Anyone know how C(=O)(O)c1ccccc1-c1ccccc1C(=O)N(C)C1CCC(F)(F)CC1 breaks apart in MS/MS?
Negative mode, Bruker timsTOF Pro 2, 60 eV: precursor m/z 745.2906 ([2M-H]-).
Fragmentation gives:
{pk 179.0510 100 | pk 180.0583 83 C13H8O- | pk 153.0719 8 | pk 181.0668 6}
